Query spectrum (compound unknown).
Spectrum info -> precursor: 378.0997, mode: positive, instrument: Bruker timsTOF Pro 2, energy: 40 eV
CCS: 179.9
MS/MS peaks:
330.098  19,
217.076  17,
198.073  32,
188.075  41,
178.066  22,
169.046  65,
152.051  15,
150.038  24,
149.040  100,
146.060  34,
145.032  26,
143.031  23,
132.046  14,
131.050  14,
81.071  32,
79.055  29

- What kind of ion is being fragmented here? [M+H]+
- What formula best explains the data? C16H18F3NO4S
- What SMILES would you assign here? CC(Oc1ccccc1C(F)(F)F)C(=O)N1CC(C2CS(=O)(=O)C2)C1
